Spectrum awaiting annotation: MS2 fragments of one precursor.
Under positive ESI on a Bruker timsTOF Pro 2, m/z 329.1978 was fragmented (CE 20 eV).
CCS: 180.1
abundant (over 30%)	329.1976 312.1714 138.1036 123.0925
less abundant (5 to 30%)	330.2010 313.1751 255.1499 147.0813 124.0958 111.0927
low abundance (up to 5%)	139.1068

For [M+H]+ the neutral molecule weighs 329.1978 - 1.0073 = 328.1905.
29 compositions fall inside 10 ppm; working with C18H24N4O2 (+1.8 ppm; RDBE 9).
Annotated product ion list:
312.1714 C18H22N3O2+, loss of ammonia (H3N)
147.0813 C10H11O+, loss of C8H14N4O
138.1036 C7H12N3+, loss of C11H13NO2
123.0925 C7H11N2+, loss of C11H14N2O2
111.0927 C6H11N2+, loss of C12H14N2O2
Q: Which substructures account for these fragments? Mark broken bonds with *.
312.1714 *C1(C(=O)NCc2c(C)nn(C)c2C)CCc2c(OC)cccc21
147.0813 *C1(*)CCc2c(OC)cccc21
138.1036 *NCc1c(C)nn(C)c1C
123.0925 *Cc1c(C)nn(C)c1C
Record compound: 1-amino-4-methoxy-N-[(1,3,5-trimethyl-1H-pyrazol-4-yl)methyl]-2,3-dihydro-1H-indene-1-carboxamide [C18H24N4O2] COc1cccc2c1CCC2(N)C(=O)NCc1c(C)nn(C)c1C
